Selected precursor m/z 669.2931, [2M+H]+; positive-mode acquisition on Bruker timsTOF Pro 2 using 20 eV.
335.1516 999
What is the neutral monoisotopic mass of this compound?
334.1430
Top-ranked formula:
C19H18N4O2
What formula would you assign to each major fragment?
335.1516 C19H19N4O2+
